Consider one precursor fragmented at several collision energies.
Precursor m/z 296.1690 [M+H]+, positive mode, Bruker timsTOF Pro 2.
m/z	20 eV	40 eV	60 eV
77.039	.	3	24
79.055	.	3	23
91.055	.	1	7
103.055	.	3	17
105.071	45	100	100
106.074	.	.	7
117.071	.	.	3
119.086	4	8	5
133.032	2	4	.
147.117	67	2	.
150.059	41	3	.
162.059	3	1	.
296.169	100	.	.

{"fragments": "150.059 C5H12NO2S+, 147.117 C11H15+, 79.055 C6H7+, 77.039 C6H5+", "formula": "C16H25NO2S", "smiles": "Cc1cccc(C(C)(C)CNC2CCCS(=O)(=O)C2)c1"}
